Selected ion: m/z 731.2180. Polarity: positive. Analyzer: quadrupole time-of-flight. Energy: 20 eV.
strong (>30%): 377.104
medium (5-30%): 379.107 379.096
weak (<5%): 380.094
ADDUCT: [2M+Na]+
FORMULA: C20H19ClN2O2
PRECURSOR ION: C40H38Cl2N4NaO4+
